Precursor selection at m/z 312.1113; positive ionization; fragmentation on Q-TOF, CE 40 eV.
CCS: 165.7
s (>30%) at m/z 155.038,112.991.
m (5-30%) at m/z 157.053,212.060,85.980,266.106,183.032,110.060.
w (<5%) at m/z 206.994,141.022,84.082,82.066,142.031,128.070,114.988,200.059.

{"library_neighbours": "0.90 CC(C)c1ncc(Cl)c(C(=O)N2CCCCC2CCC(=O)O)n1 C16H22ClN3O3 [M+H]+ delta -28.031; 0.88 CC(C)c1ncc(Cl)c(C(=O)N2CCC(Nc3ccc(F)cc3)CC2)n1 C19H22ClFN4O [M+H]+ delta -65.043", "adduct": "[M+H]+", "neutral_mass": "311.1037", "formula": "C14H18ClN3O3", "diagnostic_ions": "84.082 = tetrahydropyridinium (piperidine type)", "smiles": "n1cc(Cl)c(C(=O)N2CCC(C(=O)O)CC2)nc1C(C)C", "name": "1-[5-chloro-2-(propan-2-yl)pyrimidine-4-carbonyl]piperidine-4-carboxylic acid"}
